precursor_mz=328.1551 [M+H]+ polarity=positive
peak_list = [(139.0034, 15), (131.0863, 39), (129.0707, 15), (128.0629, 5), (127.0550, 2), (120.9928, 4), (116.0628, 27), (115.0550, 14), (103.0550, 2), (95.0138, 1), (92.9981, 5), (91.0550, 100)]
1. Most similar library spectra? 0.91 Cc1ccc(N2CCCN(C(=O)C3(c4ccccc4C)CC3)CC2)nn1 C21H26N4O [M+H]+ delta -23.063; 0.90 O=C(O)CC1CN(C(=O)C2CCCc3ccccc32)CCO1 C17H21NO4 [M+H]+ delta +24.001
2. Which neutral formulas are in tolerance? C19H21NO4 (+2.3 ppm), C9H19F6N5O (-4.8 ppm), C14H22ClN5O2 (+5.0 ppm), C9H20ClF2N9 (-6.1 ppm), C12H18FN7O3 (+7.1 ppm); 38 CHNOPSFCl formulas within 10 ppm
3. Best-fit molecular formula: C19H21NO4
4. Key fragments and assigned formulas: 131.0863 C10H11+; 116.0628 C9H8+; 91.0550 C7H7+
5. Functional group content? carboxylic acid; amide; benzene ring; furan
6. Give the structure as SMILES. CCCN(C(=O)c1cc(C(=O)O)co1)C1CCc2ccccc2C1
7. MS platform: Bruker timsTOF Pro 2
8. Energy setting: 60 eV
9. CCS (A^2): 179.3
